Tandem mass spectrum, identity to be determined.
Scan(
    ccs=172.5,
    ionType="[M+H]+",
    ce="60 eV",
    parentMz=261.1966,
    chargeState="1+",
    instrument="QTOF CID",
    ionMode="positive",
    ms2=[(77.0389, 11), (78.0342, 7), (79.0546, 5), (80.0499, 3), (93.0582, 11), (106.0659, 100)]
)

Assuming [M+H]+, subtracting the adduct gives 261.1966 - 1.0073 = 260.1893 Da for the neutral.
Mass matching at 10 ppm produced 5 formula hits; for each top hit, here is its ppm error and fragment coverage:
C16H24N2O +1.8 ppm, 100%
C13H25FN2O2 -2.6 ppm, 81%
C14H29O2P -4.6 ppm, 0%
C9H21FN8 +7.7 ppm, 14%
Top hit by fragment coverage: C16H24N2O [+1.8 ppm, RDBE 6]
Diagnostic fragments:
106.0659 C7H8N+, loss of C9H17NO
93.0582 C6H7N+, loss of C10H18NO
79.0546 C6H7+, loss of C10H18N2O
78.0342 C5H4N+, loss of C11H21NO
77.0389 C6H5+, loss of C10H20N2O
In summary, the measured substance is CC1(NC(=O)CCc2ccncc2)CCCCCC1, of composition C16H24N2O.
